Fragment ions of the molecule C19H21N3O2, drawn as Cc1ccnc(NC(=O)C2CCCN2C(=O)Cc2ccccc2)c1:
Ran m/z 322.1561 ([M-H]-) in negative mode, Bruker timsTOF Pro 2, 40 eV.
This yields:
Peak m/z = 80.051, 107.061, 176.084, 186.055, 204.115, 214.087
RA = 3, 100, 5, 3, 92, 9
ion = C5H6N-, C6H7N2-, C9H10N3O-, C11H8NO2-, C11H14N3O-, C13H12NO2-
CCS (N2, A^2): 184.1
